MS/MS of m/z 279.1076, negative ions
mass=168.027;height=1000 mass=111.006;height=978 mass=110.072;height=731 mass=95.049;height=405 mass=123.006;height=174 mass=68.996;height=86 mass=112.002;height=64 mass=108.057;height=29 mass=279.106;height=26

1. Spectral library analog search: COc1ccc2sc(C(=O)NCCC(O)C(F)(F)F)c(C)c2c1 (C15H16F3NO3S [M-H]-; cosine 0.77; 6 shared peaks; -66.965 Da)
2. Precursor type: [M-H]-
3. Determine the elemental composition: C10H15F3N4O2
4. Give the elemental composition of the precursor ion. C10H14F3N4O2-
5. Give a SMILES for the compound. Cc1cc(NC(=O)NCCC(O)C(F)(F)F)n(C)n1
6. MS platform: Bruker timsTOF Pro 2
7. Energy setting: 20/40/60 eV combined
8. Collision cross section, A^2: 169.5
